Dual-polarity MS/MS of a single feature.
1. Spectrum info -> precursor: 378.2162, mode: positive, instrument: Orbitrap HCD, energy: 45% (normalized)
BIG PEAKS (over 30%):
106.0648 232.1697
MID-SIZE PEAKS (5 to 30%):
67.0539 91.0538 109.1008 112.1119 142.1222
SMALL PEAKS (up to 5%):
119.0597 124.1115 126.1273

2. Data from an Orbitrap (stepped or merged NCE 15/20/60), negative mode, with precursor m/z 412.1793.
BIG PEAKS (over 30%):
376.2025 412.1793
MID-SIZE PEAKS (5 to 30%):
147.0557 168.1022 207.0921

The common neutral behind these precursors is 377.2089 from 378.2162 as [M+H]+; 377.2099 from 412.1793 as [M+Cl]-.
{"formula": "C23H27N3O2", "fragments": "from the [M+Cl]- precursor, 376.2025 C23H26N3O2-; 207.0921 C14H11N2-; 168.1022 C9H14NO2-", "smiles": "c1ccccc1C(C(=O)NC1CCCCCC1CO)n1cnc2ccccc21"}
